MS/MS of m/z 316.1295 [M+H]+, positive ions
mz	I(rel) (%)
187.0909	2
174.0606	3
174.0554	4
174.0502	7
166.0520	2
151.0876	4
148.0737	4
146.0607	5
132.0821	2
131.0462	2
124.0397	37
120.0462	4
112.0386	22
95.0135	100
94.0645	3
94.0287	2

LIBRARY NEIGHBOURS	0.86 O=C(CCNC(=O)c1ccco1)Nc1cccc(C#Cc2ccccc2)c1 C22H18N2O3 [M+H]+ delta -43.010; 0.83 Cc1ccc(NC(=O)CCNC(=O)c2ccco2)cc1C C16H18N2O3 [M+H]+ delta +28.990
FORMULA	C16H17N3O4
SMILES	CNC(=O)c1cccc(NC(=O)CCNC(=O)c2ccco2)c1
INSTRUMENT	Bruker timsTOF Pro 2
COLLISION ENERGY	40 eV
CCS	169.0
